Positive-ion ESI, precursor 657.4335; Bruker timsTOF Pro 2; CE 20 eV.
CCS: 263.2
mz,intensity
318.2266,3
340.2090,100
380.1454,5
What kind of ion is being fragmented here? [2M+Na]+
Computed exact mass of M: 317.2216
What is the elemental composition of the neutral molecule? C17H27N5O
For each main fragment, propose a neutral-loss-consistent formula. 340.2090 C17H27N5NaO+
